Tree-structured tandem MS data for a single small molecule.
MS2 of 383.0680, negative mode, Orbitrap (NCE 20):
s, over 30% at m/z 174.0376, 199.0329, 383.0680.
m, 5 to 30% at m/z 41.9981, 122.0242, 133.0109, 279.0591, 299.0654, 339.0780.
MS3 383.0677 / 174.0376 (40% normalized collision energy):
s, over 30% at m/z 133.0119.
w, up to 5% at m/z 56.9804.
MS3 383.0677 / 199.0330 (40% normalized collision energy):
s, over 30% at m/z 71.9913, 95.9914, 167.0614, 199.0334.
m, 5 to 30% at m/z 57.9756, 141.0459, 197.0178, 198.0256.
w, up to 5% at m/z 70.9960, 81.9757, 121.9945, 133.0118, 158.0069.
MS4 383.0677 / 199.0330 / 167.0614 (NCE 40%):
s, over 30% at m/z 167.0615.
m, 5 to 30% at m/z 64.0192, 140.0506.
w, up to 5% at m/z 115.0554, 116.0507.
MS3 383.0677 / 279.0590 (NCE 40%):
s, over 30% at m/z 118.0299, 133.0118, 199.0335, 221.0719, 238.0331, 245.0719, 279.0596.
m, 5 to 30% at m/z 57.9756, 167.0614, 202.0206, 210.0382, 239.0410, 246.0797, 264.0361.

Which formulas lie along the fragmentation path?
C17H14F3N2O3S-, minus C10H8FNOS gives C7H6F2NO2-
C17H14F3N2O3S-, minus C6H7F3O3 gives C11H7N2S-, minus S gives C11H7N2-
Adduct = [M-H]-
Formula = C17H15F3N2O3S
Smiles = Cc1nc(-c2ccccc2)c(C(=O)N2CC(C(=O)O)C(C(F)(F)F)C2)s1
